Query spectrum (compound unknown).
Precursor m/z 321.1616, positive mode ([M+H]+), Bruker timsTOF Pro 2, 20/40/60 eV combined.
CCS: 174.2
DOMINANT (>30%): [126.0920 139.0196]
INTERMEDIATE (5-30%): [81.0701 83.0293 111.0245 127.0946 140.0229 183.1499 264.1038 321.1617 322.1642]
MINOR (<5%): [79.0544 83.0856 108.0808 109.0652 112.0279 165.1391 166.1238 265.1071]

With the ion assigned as [M+H]+, the free molecule has mass 321.1616 - 1.0073 = 320.1543.
Formula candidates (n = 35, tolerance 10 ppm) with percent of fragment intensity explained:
C17H21FN2O3 +2.2 ppm, 94%
C12H22ClFN6O +4.9 ppm, 91%
C11H22FN6O2P +5.4 ppm, 91%
C10H18F2N8O2 +7.0 ppm, 91%
Looks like C17H21FN2O3 is the answer: fragments fit, +2.2 ppm, RDBE 8.
Annotated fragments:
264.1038 C14H15FNO3+, loss of C3H7N
139.0196 C7H4FO2+, loss of C10H18N2O
126.0920 C7H12NO+, loss of C10H10FNO2
111.0245 C6H4FO+, loss of C11H18N2O2
83.0293 C5H4F+, loss of C12H18N2O3
Substructures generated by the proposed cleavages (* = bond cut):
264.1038 *C(=O)C1CCCC(NC(=O)c2cc(F)ccc2O)C1
139.0196 *C(=O)c1cc(F)ccc1O
111.0245 *c1cc(F)ccc1O
Final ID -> O=C(NC1CCCC(C(=O)NC2CC2)C1)c1cc(F)ccc1O | C17H21FN2O3
FYI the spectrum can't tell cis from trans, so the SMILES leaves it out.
